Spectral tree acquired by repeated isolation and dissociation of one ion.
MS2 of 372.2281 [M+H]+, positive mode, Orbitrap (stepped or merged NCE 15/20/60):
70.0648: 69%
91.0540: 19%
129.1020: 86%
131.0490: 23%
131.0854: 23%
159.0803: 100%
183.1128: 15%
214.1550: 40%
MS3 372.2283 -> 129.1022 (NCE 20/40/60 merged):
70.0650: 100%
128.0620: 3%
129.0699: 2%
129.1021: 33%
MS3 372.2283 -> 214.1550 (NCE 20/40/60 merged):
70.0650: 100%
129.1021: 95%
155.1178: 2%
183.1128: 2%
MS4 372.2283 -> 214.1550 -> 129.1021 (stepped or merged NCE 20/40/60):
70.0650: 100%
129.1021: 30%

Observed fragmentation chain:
C21H30N3O3+ -(C15H17NO2)-> C6H13N2O+
C21H30N3O3+ -(C11H10O)-> C10H20N3O2+ -(C4H7NO)-> C6H13N2O+
Q: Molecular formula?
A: C21H29N3O3
Q: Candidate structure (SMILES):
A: CCc1oc2ccccc2c1CN(C)C(=O)C1CCCN1C(=O)NC(C)C
